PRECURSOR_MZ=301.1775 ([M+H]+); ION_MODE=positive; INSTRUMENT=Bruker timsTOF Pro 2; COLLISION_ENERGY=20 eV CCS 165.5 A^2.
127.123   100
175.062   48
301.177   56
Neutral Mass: 300.1699
Candidate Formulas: C15H20N6O (+1.2 ppm), C9H22F2N6O3 (-6.4 ppm), C19H24O3 (-7.7 ppm), C10H26FN4O3P (-8.1 ppm); 21 CHNOPSFCl formulas within 10 ppm
Formula: C15H20N6O
Fragments: 175.062 C8H7N4O+, 127.123 C7H15N2+
Groups: amide, tertiary amine, piperazine, pyrrolidine, pyrazole
Smiles: Cn1cc(-c2n[nH]cc2C(=O)N2CCN3CCCC3C2)cn1
